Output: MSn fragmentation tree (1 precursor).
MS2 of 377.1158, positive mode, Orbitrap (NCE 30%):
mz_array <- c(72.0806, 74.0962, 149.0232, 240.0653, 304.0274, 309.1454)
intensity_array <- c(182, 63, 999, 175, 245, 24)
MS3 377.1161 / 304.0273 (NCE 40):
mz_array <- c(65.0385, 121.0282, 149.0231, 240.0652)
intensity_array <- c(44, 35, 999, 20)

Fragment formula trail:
C18H21N2O5S+, minus C4H11N gives C14H10NO5S+
ADDUCT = [M+H]+
FORMULA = C18H20N2O5S
SMILES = CCN(CC)S(=O)(=O)c1ccc(NC(=O)c2ccc3c(c2)OCO3)cc1
